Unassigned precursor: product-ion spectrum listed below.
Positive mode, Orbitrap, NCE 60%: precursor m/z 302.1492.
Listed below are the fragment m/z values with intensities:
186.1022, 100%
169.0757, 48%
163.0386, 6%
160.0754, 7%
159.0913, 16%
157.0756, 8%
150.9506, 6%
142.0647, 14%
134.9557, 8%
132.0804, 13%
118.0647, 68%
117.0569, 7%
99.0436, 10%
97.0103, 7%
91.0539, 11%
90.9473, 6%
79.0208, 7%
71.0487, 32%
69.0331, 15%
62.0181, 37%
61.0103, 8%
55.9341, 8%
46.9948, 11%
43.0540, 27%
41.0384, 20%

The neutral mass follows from [M+H]+ as 302.1492 - 1.0073 = 301.1419 Da.
Note: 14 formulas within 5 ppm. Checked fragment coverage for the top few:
C10H20N7O2P +1.0 ppm, 75%
C14H21F2N3S -1.7 ppm, 46%
C16H19N3O3 -2.4 ppm, 80%
C9H16FN9O2 +2.7 ppm, 79%
C9H19N9OS -4.7 ppm, 53%
Fragment-based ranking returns C16H19N3O3; error = -2.4 ppm, RDBE = 9.
The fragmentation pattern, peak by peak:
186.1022 C11H12N3+, loss of C5H8O3
169.0757 C11H9N2+, loss of C5H11NO3
159.0913 C10H11N2+, loss of C6H9NO3
142.0647 C10H8N+, loss of C6H12N2O3
118.0647 C8H8N+, loss of C8H12N2O3
71.0487 C4H7O+, loss of C12H13N3O2
69.0331 C4H5O+, loss of C12H15N3O2
43.0540 C3H7+, loss of C13H13N3O3
41.0384 C3H5+, loss of C13H15N3O3
Substructures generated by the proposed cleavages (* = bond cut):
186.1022 *NCC(*)c1ccc(-n2cccn2)cc1
169.0757 *CC(*)c1ccc(-n2cccn2)cc1
159.0913 *C(*)c1ccc(-n2cccn2)cc1
71.0487 *C1CCOC1
In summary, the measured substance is O=C(NCC(O)c1ccc(-n2cccn2)cc1)C1CCOC1, of composition C16H19N3O3.
